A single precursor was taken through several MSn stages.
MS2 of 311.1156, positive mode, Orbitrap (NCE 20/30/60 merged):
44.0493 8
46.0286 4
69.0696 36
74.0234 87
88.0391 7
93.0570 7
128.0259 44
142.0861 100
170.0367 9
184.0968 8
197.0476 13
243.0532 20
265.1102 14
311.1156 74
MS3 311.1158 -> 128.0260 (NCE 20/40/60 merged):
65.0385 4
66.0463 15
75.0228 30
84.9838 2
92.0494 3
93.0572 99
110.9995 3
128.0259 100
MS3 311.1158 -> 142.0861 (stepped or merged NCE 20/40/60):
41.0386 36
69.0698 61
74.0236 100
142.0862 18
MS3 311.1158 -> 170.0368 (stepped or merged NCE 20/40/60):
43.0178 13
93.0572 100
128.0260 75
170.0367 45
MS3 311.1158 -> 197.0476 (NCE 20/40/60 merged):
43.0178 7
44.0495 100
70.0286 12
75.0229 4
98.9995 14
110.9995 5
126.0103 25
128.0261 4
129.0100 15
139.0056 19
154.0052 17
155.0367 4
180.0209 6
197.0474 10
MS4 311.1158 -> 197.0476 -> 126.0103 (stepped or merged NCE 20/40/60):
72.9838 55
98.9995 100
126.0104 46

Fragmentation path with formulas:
C15H20ClN2O3+ -(C9H13NO3)-> C6H7ClN+
C15H20ClN2O3+ -(C8H8ClNO)-> C7H12NO2+
C15H20ClN2O3+ -(C7H11NO2)-> C8H9ClNO+
C15H20ClN2O3+ -(C6H10O2)-> C9H10ClN2O+ -(C3H5NO)-> C6H5ClN+
{"adduct": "[M+H]+", "formula": "C15H19ClN2O3", "smiles": "c1(Cl)cccc(NC(=O)CC(NC2CCCC2)C(=O)O)c1"}
